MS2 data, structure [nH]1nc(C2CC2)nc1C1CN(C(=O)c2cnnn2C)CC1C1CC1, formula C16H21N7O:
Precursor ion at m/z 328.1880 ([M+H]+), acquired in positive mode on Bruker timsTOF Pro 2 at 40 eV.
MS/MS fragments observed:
>30%:
82.029; 110.072; 122.072; 123.080; 136.088; 148.088; 160.088; 174.103; 188.118; 190.134; 202.135
